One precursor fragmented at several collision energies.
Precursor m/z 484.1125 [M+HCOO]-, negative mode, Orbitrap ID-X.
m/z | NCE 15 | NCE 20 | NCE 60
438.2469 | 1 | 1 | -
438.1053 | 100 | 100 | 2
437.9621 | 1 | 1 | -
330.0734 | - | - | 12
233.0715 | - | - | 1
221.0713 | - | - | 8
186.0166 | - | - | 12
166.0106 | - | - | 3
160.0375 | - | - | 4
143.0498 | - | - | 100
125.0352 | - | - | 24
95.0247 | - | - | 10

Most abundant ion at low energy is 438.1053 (C23H15F3N3O3-); at high energy it is 143.0498 (C10H7O-).
{"formula": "C23H16F3N3O3", "smiles": "O=C(Nc1cccc(C(F)(F)F)c1)c1cccc2cc(Oc3cc(CO)ncn3)ccc12"}
